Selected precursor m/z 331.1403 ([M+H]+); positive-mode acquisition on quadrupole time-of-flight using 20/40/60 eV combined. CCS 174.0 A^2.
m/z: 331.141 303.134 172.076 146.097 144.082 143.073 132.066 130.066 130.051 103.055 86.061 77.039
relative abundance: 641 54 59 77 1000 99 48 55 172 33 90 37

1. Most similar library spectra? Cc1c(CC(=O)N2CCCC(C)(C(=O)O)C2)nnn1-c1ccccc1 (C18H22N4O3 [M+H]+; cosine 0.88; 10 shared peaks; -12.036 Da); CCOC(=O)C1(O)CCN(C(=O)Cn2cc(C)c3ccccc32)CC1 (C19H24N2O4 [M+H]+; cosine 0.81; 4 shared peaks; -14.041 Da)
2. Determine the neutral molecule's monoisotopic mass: 330.1328
3. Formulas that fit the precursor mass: C8H20ClFN8O3 (-0.2 ppm), C16H18N4O4 (+0.7 ppm), C11H21F3N4O2S (-2.1 ppm), C12H25F2N2O2PS (-3.7 ppm), C14H17F3N4O2 (+8.1 ppm); 57 CHNOPSFCl formulas within 10 ppm
4. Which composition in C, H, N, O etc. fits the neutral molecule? C16H18N4O4
5. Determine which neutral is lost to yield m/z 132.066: C11H9N3O
6. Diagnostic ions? 77.039 = phenyl
7. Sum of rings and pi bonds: 10
8. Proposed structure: Cc1c(CC(=O)N2CCOC(C(=O)O)C2)nnn1-c1ccccc1
